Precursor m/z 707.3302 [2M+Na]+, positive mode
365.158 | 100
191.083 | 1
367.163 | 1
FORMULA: C18H22N4O3
PRECURSOR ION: C36H44N8NaO6+
GROUPS: carboxylic acid, amide, benzene ring
SMILES: CCc1cccc(CC(=O)NC2CC(C(=O)O)CC2n2ccnn2)c1
INSTRUMENT: Bruker timsTOF Pro 2
COLLISION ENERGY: 40 eV
CCS: 263.9
